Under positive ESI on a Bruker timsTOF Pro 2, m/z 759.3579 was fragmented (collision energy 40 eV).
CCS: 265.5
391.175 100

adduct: [2M+Na]+
formula: C20H24N4O3
fragments: 391.175 C20H24N4NaO3+
rdbe: 11
